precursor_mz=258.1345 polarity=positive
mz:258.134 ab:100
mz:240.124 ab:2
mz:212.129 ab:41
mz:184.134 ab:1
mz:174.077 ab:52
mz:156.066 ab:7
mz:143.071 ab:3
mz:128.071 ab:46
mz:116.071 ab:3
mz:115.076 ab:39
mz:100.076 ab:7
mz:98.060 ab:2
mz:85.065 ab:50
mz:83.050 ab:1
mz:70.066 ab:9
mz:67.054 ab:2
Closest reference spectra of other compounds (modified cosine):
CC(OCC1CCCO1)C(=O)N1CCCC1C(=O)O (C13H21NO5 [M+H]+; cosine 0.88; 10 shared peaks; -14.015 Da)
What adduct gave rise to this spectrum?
[M+H]+
Formula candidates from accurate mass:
C8H15F4N5 (+3.4 ppm), C12H19NO5 (+3.5 ppm), C10H16FN5O2 (-6.1 ppm), C11H20N3O2P (-8.1 ppm), C12H20ClN3O (-8.8 ppm); 11 CHNOPSFCl formulas within 10 ppm
Formula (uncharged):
C12H19NO5
SMILES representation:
O=C(O)C1CCCN1C(=O)COCC1CCCO1
Instrument:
Bruker timsTOF Pro 2
CE:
20/40/60 eV combined
CCS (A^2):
155.3
